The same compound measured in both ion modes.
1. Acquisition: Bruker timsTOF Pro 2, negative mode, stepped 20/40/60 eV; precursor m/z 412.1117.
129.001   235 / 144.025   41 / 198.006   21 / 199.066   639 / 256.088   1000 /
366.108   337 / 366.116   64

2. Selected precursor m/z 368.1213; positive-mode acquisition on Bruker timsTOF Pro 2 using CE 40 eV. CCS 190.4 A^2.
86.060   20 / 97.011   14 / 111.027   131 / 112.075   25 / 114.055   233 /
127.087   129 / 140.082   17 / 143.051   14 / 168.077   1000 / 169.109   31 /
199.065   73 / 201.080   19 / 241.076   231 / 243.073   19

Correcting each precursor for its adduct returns 367.1135 from 412.1117 as [M+HCOO]-; 367.1140 from 368.1213 as [M+H]+.
formula: C15H21N5O2S2
fragments: from the [M+HCOO]- precursor, 366.108 C15H20N5O2S2-, 256.088 C9H14N5O2S-, 199.066 C7H11N4OS-
name: 2-{[4-methyl-5-(morpholin-4-yl)-4H-1,2,4-triazol-3-yl]sulfanyl}-N-[2-(thiophen-2-yl)ethyl]acetamide
smiles: Cn1c(SCC(=O)NCCc2cccs2)nnc1N1CCOCC1
